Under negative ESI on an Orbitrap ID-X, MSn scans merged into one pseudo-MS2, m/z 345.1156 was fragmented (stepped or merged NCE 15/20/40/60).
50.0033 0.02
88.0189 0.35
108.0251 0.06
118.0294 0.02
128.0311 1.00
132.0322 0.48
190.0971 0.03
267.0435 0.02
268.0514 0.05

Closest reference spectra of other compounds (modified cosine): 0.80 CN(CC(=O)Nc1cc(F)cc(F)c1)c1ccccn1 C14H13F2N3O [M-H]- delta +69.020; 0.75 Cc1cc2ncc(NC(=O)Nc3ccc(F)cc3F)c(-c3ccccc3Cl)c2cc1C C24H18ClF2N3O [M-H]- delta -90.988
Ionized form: [M-H]-
Based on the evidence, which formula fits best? C17H16F2N4O2
Proposed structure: CN(C)Cc1noc2ccc(NC(=O)Nc3c(F)cccc3F)cc12
